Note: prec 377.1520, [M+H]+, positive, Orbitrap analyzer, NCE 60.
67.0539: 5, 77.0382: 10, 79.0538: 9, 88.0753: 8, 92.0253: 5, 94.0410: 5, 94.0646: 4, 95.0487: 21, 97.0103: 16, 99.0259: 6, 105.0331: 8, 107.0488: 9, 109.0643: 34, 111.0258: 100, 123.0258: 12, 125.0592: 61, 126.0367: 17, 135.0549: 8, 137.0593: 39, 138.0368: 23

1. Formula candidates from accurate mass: C16H22F2N2O6 (+0.3 ppm), C17H26FO6P (-1.0 ppm), C18H26ClFO5 (-1.5 ppm), C19H24N2O4S (-2.5 ppm), C10H26FN6O4PS (-2.8 ppm); 54 CHNOPSFCl formulas within 5 ppm
2. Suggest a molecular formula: C19H24N2O4S
3. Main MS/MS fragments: 138.0368 C7H8NS+; 137.0593 C8H9O2+; 125.0592 C7H9O2+; 111.0258 C6H7S+; 109.0643 C7H9O+
4. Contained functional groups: amide, methoxy, tertiary amine, benzene ring, morpholine, thiophene
5. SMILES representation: COc1cccc(OCC(=O)NCC(c2cccs2)N2CCOCC2)c1
